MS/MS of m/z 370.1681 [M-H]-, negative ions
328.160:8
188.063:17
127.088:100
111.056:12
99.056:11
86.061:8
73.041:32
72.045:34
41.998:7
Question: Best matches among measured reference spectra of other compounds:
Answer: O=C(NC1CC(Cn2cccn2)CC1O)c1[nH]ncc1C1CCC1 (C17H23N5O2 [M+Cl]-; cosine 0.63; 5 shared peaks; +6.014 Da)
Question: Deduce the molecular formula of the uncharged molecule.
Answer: C19H22FN5O2
Question: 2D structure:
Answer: CC(=O)NCC(=O)NC1CCN(c2ccc(-c3cccc(F)c3)nn2)CC1
Question: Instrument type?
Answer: Orbitrap ID-X
Question: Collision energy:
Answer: 60% (normalized)
